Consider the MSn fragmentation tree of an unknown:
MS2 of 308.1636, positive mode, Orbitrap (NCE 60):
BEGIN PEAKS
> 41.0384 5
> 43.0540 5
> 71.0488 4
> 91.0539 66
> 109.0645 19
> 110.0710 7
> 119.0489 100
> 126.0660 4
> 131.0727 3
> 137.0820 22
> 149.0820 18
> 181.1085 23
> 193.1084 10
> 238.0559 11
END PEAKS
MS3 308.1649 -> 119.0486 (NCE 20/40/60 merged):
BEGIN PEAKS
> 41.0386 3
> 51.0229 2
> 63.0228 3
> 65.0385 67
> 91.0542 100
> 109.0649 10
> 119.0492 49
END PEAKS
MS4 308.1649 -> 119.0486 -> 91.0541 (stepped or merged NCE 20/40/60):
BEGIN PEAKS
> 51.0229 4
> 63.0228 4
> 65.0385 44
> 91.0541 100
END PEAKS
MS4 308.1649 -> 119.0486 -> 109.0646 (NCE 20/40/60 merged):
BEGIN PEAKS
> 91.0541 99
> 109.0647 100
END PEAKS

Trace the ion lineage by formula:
C20H22NO2+ -(C12H15NO)-> C8H7O+ -(CO)-> C7H7+
ADDUCT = [M+H]+
FORMULA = C20H21NO2
SMILES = CC1=CC(C)(C)Nc2ccc(OC(=O)c3cccc(C)c3)cc21
